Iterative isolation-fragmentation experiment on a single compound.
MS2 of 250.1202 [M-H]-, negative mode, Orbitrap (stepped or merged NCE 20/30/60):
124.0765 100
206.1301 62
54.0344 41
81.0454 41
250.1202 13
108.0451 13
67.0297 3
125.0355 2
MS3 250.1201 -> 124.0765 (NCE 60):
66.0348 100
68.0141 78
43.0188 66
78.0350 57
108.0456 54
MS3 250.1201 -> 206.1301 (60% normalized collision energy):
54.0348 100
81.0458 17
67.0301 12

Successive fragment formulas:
C12H16N3O3- -(C5H6N2O2)-> C7H10NO-
C12H16N3O3- -(CO2)-> C11H16N3O-
1. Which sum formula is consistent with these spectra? C12H17N3O3
2. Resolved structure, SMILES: CC1CCN(C(=O)c2c(C(=O)O)cnn2C)CC1
